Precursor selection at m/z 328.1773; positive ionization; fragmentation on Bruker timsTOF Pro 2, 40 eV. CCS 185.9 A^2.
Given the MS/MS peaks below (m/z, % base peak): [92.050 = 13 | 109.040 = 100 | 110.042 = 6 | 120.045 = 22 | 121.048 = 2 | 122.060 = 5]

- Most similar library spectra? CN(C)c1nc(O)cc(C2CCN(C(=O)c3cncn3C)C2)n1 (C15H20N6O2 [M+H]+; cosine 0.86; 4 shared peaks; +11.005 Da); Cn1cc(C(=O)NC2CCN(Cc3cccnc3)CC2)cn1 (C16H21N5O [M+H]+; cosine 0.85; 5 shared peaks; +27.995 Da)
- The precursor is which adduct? [M+H]+
- Which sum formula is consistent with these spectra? C17H21N5O2
- What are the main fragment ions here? 120.045 C7H6NO+; 109.040 C5H5N2O+; 92.050 C6H6N+
- In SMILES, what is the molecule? Cc1ccc(C(=O)N2CCC(NC(=O)c3cnn(C)c3)CC2)cn1
